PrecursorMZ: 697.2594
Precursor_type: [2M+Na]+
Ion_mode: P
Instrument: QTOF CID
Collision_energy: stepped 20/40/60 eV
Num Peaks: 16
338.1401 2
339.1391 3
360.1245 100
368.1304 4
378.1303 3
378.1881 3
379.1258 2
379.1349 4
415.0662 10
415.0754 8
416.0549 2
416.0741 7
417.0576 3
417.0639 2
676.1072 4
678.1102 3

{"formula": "C17H23NO4S", "smiles": "c1ccc(OC)c(S(=O)(=O)N2CCOC3(CC4CCC3C4)C2)c1"}
